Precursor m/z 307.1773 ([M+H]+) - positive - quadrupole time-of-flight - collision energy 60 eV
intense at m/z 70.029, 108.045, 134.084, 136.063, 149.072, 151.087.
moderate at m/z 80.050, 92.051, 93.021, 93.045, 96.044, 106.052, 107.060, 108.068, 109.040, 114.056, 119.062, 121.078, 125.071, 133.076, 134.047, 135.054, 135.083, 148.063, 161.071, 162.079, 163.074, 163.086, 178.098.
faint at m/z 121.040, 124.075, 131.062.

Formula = C15H22N4O3
Smiles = COc1ccc(N2CCN(C(=O)N3CCOCC3)CC2)nc1
